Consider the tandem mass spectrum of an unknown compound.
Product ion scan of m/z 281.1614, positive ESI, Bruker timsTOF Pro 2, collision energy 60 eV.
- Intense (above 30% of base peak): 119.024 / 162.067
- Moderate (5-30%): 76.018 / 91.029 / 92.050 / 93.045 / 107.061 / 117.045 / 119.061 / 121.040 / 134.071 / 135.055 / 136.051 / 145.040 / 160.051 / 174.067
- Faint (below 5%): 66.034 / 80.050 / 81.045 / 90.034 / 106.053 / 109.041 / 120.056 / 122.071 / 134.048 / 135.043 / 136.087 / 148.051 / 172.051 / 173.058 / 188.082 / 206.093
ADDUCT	[M+H]+
FORMULA	C13H20N4O3
SMILES	CC(O)CNC(=O)Nc1ccc(N2CCOCC2)nc1
